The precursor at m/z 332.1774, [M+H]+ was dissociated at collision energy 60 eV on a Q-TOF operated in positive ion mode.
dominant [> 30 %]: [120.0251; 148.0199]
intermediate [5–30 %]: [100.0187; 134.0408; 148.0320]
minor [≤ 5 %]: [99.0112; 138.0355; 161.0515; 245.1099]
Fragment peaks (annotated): 245.1099 C14H14FN2O+; 148.0199 C8H3FNO+; 134.0408 C8H5FN+; 120.0251 C7H3FN+; 100.0187 C7H2N+
The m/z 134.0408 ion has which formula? C8H5FN+
Can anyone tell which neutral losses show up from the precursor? C4H9NO (morpholine) to 245.1099
Which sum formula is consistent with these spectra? C18H22FN3O2
Key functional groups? amide; tertiary amine; nitrile; benzene ring; piperidine; morpholine; aryl fluoride
In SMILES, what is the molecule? N#Cc1cc(C(=O)N2CCCCC2CN2CCOCC2)ccc1F
